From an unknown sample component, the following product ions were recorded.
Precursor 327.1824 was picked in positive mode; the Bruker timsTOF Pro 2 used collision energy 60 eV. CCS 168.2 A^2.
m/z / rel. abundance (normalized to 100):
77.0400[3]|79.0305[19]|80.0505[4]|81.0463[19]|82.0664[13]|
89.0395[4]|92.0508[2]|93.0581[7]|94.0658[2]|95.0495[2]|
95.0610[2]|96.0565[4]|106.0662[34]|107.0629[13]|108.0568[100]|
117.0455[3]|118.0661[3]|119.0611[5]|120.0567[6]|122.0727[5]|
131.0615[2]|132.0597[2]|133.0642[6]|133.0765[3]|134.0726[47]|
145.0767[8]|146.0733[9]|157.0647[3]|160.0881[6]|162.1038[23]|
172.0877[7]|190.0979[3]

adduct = [M+H]+
formula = C18H22N4O2
smiles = COCc1ccc(NC(=O)C2CCN(c3cnccn3)CC2)cc1
